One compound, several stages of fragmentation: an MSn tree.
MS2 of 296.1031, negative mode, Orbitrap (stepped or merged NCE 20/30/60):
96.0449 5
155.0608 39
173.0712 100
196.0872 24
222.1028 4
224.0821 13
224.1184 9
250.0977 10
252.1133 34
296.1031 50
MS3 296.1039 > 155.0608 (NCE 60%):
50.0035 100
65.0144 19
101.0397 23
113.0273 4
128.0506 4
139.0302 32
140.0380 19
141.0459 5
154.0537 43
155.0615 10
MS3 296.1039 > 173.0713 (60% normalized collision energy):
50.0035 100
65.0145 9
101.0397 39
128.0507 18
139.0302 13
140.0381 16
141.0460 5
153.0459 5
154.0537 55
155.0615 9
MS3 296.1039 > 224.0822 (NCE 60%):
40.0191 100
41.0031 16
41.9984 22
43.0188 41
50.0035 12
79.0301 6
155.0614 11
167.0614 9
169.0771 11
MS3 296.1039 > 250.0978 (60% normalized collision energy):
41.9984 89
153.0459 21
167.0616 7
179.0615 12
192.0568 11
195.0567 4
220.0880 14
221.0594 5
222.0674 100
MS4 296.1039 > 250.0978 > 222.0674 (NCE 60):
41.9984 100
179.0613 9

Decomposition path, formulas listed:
C16H14N3O3- -(C6H7NO3)-> C10H7N2-
C16H14N3O3- -(C3H4O2)-> C13H10N3O-
C16H14N3O3- -(CH2O2)-> C15H12N3O- -(C2H4)-> C13H8N3O-
What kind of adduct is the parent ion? [M-H]-. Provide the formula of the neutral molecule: C16H15N3O3. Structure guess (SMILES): O=C(O)C1CCCN1C(=O)c1ccc(-c2cncnc2)cc1.
